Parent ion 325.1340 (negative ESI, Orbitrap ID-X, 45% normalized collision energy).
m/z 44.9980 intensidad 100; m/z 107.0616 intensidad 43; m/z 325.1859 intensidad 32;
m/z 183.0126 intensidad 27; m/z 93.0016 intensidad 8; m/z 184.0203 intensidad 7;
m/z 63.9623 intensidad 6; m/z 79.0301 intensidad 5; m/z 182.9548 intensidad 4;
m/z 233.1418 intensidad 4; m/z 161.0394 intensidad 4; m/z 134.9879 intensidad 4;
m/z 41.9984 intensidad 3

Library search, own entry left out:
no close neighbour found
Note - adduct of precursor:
[M-H]-
Formulas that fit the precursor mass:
C14H22N4O3S (0.0 ppm), C9H23ClN8OS (+2.7 ppm), C16H23ClF4 (-3.6 ppm); 20 CHNOPSFCl formulas within 5 ppm
From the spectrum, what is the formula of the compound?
C14H22N4O3S
Calculated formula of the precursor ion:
C14H21N4O3S-
Which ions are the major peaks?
107.0616 C6H7N2-, 93.0016 C2H5O2S-, 63.9623 O2S-
